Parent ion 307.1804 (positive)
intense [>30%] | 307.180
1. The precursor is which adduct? [M+H]+
2. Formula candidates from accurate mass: C12H23F5N2O (+0.2 ppm), C20H22N2O (-0.3 ppm), C10H20F2N8O (+1.0 ppm), C7H21F3N8O2 (-2.7 ppm), C13H19FN8 (+4.7 ppm); 9 CHNOPSFCl formulas within 5 ppm
3. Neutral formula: C20H22N2O
4. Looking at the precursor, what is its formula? C20H23N2O+
5. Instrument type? Orbitrap ID-X
6. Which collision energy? NCE 20
